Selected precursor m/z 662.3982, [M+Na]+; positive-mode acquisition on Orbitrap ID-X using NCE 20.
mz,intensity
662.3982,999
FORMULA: C33H57N3O9
